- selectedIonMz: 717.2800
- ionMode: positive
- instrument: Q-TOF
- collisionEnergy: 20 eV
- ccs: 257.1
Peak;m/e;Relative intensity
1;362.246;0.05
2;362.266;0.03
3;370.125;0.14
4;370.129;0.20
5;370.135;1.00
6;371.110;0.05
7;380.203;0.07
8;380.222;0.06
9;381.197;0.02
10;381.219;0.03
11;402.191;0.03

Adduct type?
[2M+Na]+
Give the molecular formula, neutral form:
C18H19F2N3O2
How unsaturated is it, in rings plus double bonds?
10
